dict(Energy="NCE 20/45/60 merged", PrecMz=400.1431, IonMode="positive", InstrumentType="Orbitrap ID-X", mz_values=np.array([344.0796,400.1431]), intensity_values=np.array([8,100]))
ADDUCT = [M+Na]+
FORMULA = C22H20FN3O2
GROUPS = benzene ring, pyridine, pyrimidine, aryl fluoride
SMILES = CC(C)Cn1c(-c2ccc(F)cc2)nc2c(c(=O)c3ccccc3n2C)c1=O
